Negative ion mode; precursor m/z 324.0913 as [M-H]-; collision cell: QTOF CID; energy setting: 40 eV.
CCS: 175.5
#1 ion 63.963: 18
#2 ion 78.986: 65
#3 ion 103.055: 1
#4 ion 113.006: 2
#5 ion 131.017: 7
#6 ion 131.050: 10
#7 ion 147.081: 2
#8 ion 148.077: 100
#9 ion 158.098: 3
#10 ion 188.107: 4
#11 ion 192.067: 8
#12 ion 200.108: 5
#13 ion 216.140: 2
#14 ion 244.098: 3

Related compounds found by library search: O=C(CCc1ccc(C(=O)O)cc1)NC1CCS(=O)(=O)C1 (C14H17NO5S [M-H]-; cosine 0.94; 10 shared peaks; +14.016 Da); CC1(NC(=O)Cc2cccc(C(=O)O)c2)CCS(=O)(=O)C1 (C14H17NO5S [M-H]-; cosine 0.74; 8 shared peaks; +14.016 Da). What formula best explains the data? C15H19NO5S. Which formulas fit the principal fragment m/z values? 200.108 C13H14NO-; 192.067 C10H10NO3-; 188.107 C12H14NO-; 148.077 C9H10NO-; 131.050 C9H7O-; 131.017 C5H7O2S-; 78.986 CH3O2S-; 63.963 O2S-. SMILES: CC1(NC(=O)CCc2ccc(C(=O)O)cc2)CCS(=O)(=O)C1.
